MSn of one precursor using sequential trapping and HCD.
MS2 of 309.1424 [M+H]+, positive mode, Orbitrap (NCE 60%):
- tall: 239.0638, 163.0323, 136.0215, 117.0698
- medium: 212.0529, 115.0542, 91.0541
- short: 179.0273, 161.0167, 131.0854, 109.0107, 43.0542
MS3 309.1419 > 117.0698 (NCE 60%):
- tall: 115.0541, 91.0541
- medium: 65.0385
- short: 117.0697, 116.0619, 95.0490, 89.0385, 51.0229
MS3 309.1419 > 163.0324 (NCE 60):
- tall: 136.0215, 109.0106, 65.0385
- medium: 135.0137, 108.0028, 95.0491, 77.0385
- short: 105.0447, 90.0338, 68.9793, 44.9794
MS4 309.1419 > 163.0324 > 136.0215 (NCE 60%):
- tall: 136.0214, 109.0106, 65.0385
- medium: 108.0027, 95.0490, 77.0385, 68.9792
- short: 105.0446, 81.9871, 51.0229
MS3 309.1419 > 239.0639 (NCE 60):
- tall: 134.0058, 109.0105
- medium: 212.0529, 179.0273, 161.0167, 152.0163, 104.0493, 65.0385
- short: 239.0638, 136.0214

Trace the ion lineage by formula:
C19H21N2S+ -(C10H12N2S)-> C9H9+
C19H21N2S+ -(C11H14)-> C8H7N2S+ -(CHN)-> C7H6NS+
C19H21N2S+ -(C5H10)-> C14H11N2S+
Question: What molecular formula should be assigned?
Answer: C19H20N2S
Question: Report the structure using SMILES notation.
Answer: CC(C)C1CN2C(=NC1c1ccccc1)Sc1ccccc12
